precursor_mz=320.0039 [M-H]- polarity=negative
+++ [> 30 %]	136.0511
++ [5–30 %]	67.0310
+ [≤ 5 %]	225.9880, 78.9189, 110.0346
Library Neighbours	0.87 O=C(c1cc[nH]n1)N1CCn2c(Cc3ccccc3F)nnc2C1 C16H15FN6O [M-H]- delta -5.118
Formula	C13H12BrN3O2
Fragments	225.9880 C9H9BrNO-, 136.0511 C6H6N3O-, 67.0310 C3H3N2-
Groups	amide; benzene ring; imidazole; aryl bromide
Smiles	O=C(c1cnc[nH]1)N1CCOc2ccc(Br)cc2C1
Instrument	Bruker timsTOF Pro 2
Collision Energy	40 eV
Ccs	162.9
